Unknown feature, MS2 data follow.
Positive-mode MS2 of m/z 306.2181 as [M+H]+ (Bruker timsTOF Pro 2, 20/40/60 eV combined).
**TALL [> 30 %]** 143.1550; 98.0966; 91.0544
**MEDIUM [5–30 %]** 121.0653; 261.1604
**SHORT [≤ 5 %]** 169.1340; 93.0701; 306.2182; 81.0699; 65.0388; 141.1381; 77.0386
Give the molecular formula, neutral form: C17H27N3O2. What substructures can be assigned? methoxy, tertiary amine, urea, benzene ring, piperidine. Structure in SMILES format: COc1ccccc1CNC(=O)N1CCCCC1CN(C)C.
